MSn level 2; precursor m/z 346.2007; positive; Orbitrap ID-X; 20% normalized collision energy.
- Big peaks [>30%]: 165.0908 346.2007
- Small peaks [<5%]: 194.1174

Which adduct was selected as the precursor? [M+H]+
Monoisotopic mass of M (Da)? 345.1940
Formula: C20H27NO4
What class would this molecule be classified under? Methoxybenzenes
Q: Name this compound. Bevantolol
Structure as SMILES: OC(CNCCc1ccc(OC)c(OC)c1)COc1cccc(C)c1
